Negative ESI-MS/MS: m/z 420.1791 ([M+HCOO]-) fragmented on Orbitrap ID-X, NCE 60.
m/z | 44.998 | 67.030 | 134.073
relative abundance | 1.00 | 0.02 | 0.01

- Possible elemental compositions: C22H24F3NO (-0.3 ppm), C20H21N7O (+0.4 ppm), C11H27ClFN7O4 (+3.2 ppm); 35 CHNOPSFCl formulas within 5 ppm
- Assigned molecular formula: C20H21N7O
